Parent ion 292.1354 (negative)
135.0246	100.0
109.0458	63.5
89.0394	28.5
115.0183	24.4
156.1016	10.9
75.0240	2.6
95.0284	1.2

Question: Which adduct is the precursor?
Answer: [M-H]-
Question: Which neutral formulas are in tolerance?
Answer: C16H20FNO3 (-0.2 ppm), C12H19N7S (+1.4 ppm), C10H21FN5O2P (+3.4 ppm), C13H21F2NO4 (-4.1 ppm), C11H23N3O4S (+6.0 ppm); 18 CHNOPSFCl formulas within 10 ppm
Question: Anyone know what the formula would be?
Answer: C16H20FNO3
Question: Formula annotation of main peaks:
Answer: 156.1016 C8H14NO2-, 135.0246 C8H4FO-, 115.0183 C8H3O-, 109.0458 C7H6F-, 89.0394 C7H5-
Question: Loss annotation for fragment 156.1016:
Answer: C8H5FO
Question: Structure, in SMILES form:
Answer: O=C(O)CCC1CCN(C(=O)Cc2cccc(F)c2)CC1
Question: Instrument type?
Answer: Bruker timsTOF Pro 2
Question: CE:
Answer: 60 eV
Question: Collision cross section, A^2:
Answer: 175.2
